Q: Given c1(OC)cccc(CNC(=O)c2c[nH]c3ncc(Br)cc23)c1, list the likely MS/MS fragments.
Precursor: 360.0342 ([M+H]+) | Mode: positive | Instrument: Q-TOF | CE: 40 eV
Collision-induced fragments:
<pre>
peak 77.0392 / 5 (C6H5+)
peak 91.0548 / 21 (C7H7+)
peak 106.0654 / 5 (C7H8N+)
peak 109.0650 / 7 (C7H9O+)
peak 118.0529 / 41 (C7H6N2+)
peak 121.0651 / 100 (C8H9O+)
peak 123.0678 / 7 (C7H9NO+)
peak 136.0760 / 37 (C8H10NO+)
peak 145.0398 / 10 (C8H5N2O+)
peak 146.0476 / 6 (C8H6N2O+)
peak 195.9636 / 8 (C7H5BrN2+)
peak 196.9711 / 54 (C7H6BrN2+)
peak 222.9504 / 56 (C8H4BrN2O+)
peak 224.9660 / 74 (C8H6BrN2O+)
peak 360.0347 / 8 (C16H15BrN3O2+)
</pre>
